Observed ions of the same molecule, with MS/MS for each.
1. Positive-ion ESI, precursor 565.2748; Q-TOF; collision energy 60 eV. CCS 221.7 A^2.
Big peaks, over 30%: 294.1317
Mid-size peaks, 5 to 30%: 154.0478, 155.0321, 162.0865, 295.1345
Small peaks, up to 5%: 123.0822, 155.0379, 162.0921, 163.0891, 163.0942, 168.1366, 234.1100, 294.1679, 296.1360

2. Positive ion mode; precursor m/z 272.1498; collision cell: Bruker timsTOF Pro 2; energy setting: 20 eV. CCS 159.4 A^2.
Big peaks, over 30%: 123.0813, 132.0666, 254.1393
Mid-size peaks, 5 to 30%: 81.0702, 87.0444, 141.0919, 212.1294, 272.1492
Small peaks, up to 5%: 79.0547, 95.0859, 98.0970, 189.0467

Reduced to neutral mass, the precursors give 271.1428 from 565.2748 as [2M+Na]+; 271.1425 from 272.1498 as [M+H]+.
formula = C13H21NO5
fragments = from the [M+H]+ precursor, 254.1393 C13H20NO4+, 212.1294 C11H18NO3+, 132.0666 C5H10NO3+, 123.0813 C8H11O+, 87.0444 C4H7O2+
smiles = O=C(O)CC1(NC(=O)C2COCCO2)CCCCC1
